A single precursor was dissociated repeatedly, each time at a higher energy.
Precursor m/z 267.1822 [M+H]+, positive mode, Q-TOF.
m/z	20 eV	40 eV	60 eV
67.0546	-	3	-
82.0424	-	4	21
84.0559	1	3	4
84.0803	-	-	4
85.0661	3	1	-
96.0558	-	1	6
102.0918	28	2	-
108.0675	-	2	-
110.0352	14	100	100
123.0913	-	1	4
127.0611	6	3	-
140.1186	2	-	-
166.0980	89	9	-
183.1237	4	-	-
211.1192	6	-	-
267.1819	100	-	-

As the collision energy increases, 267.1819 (C13H23N4O2+) gives way to 110.0352 (C4H4N3O+) as the dominant ion.
Question: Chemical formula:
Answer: C13H22N4O2
Question: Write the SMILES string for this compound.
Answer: CC(C)Cn1cc(NC(=O)NC2CCOCC2)cn1
